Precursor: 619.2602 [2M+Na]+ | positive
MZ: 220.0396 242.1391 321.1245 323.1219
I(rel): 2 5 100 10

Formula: C14H22N2O3S
Groups: amide, aniline nitrogen, sulfonamide, benzene ring
Smiles: CCC(C)C(=O)NC(C)c1ccccc1NS(C)(=O)=O
Instrument: Bruker timsTOF Pro 2
Collision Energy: 40 eV
Ccs: 239.4
